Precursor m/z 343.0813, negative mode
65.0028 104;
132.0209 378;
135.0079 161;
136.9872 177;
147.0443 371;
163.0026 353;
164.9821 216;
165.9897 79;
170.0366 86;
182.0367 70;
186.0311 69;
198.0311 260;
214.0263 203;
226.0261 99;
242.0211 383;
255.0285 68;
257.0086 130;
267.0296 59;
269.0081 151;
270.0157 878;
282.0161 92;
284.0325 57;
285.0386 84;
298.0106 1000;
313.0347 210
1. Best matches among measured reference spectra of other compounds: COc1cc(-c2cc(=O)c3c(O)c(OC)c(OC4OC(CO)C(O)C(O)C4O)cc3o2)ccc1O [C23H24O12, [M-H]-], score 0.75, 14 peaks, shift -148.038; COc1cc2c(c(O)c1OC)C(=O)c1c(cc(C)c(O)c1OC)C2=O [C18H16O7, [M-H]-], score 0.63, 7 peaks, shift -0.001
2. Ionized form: [M-H]-
3. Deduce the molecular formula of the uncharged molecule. C18H16O7
4. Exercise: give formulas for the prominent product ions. 163.0026 C8H3O4-; 147.0443 C9H7O2-; 132.0209 C8H4O2-
5. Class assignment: O-methylated flavonoids
6. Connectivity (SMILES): COc1ccc(-c2cc(=O)c3c(O)c(OC)c(O)cc3o2)cc1OC
7. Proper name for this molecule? Eupatilin
8. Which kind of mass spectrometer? Orbitrap ID-X
9. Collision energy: NCE 60
